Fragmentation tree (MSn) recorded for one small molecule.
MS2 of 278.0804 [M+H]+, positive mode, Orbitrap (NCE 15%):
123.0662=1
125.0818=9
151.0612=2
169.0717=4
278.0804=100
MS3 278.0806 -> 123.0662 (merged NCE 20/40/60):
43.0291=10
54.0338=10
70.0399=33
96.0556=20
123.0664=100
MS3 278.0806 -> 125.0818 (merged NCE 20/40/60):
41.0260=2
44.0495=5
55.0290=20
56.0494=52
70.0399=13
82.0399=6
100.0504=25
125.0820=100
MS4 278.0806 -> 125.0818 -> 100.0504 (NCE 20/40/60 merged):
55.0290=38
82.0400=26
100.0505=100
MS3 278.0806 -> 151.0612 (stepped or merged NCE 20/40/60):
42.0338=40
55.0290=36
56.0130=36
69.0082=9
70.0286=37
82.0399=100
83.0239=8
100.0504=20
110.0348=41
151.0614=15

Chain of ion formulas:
C12H13ClN5O+ -(C7H6ClNO)-> C5H7N4+
C12H13ClN5O+ -(C7H4ClNO)-> C5H9N4+
C12H13ClN5O+ -(C6H6ClN)-> C6H7N4O+
{"formula": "C12H12ClN5O", "smiles": "O=C(Nc1ccccc1Cl)N1CCn2cnnc2C1"}
